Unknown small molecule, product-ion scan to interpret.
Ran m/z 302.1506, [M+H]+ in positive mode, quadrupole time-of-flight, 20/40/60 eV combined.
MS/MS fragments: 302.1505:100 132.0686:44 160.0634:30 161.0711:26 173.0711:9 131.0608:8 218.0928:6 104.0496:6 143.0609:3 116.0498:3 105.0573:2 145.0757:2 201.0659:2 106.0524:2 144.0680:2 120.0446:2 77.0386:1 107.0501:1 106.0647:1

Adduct [M+H]+ -> M = 302.1506 - 1.0073 = 301.1433 Da
Only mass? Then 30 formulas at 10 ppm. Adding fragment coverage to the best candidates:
C16H19N3O3 +2.3 ppm, 96%
C10H20N7O2P +5.7 ppm, 88%
C9H16FN9O2 +7.4 ppm, 97%
Result: C16H19N3O3 (+2.3 ppm, RDBE 9). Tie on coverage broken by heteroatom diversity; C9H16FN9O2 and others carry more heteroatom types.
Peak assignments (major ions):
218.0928 C11H12N3O2+, loss of C5H8O
173.0711 C10H9N2O+, loss of C6H11NO2
161.0711 C9H9N2O+, loss of C7H11NO2
160.0634 C9H8N2O+, loss of C7H12NO2
132.0686 C8H8N2+, loss of C8H12NO3
131.0608 C8H7N2+, loss of C8H13NO3
104.0496 C7H6N+, loss of C9H14N2O3
Substructure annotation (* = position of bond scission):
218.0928 *NC(=O)COc1cccc(-n2ccnc2)c1
173.0711 *COc1cccc(-n2ccnc2)c1
161.0711 *Oc1cccc(-n2ccnc2)c1
160.0634 *Oc1cccc(-n2ccnc2)c1
So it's O=C(COc1cccc(-n2ccnc2)c1)NC1CCOCC1, which fits C16H19N3O3.
